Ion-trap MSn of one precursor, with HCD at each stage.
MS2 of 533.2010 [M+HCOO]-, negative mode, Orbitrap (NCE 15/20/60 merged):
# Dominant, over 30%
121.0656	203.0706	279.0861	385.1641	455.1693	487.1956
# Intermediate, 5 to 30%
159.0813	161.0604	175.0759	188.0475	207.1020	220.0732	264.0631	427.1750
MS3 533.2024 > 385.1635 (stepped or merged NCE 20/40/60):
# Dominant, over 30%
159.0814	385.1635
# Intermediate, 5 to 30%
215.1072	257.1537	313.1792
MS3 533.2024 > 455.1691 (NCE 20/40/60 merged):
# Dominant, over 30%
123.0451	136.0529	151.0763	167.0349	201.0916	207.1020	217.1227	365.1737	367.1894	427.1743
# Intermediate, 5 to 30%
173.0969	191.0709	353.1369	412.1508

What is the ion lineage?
C27H33O11- -(C5H8O5)-> C22H25O6-
C27H33O11- -(C2H6O3)-> C25H27O8-
Deduce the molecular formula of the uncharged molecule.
C26H32O9
Putative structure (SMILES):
C=C1CC2(O)C3(C)CCC(=O)C(C)(C)C3=C(O)C(=O)C2(C)C2C(=O)OC(C)(C(=O)OC)C(=O)C12C
Name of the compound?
Terretonin
